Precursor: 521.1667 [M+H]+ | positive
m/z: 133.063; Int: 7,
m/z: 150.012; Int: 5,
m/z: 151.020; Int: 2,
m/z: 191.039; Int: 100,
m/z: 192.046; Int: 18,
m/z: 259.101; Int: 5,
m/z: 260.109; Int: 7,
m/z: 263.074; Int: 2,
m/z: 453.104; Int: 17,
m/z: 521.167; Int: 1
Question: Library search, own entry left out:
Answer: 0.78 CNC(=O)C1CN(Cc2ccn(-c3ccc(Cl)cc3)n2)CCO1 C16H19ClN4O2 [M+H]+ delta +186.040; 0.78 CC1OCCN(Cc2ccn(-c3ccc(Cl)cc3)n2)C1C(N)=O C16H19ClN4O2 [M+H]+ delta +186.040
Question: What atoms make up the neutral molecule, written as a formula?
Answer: C27H28N4O3S2
Question: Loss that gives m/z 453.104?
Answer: C5H8
Question: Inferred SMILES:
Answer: Cc1cc(OCc2nnc(SC3CCCC3)n2-c2cccnc2)ccc1-c1ccc(S(C)(=O)=O)cc1
Question: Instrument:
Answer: Orbitrap ID-X
Question: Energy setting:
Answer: NCE 30
